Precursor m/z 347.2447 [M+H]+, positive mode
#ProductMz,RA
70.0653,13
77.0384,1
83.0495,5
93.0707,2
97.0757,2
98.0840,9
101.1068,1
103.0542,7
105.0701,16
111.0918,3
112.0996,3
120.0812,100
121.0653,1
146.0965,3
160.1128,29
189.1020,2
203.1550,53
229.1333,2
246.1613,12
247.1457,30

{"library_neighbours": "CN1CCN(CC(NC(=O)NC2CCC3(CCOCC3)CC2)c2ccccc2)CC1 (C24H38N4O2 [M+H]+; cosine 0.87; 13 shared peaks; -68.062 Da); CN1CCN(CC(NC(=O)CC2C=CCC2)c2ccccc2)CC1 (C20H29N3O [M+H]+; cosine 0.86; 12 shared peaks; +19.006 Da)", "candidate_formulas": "C12H30N10S (-0.4 ppm), C19H30N4O2 (+1.6 ppm), C16H31FN4O3 (-1.7 ppm), C17H35N2O3P (-3.2 ppm); 17 CHNOPSFCl formulas within 10 ppm", "formula": "C19H30N4O2", "rdbe": "7", "smiles": "CN1CCN(CC(NC(=O)NCC2CCOC2)c2ccccc2)CC1", "name": "1-[2-(4-methylpiperazin-1-yl)-1-phenylethyl]-3-[(oxolan-3-yl)methyl]urea", "instrument": "Bruker timsTOF Pro 2", "collision_energy": "40 eV", "ccs": "187.1"}
